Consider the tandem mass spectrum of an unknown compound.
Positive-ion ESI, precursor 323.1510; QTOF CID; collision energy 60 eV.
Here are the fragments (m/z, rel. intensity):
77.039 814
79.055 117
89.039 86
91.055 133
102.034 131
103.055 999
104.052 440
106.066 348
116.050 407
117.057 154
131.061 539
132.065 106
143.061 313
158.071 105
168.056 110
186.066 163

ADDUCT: [M+H]+
NEUTRAL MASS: 322.1430
PRECURSOR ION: C18H19N4O2+
FRAGMENTS: 186.066 C10H8N3O+, 143.061 C9H7N2+, 131.061 C8H7N2+, 116.050 C8H6N+, 106.066 C7H8N+, 104.052 C7H6N+, 103.055 C8H7+, 77.039 C6H5+
DIAGNOSTIC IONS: 91.055 = benzyl/tropylium; 77.039 = phenyl
FORMULA: C18H18N4O2
RDBE: 12
GROUPS: alcohol; urea; benzene ring; pyrazole
NAME: 1-[(1S)-2-hydroxy-1-phenylethyl]-3-(1-phenyl-1H-pyrazol-4-yl)urea
SMILES: C(O)C(NC(=O)Nc1cnn(-c2ccccc2)c1)c1ccccc1
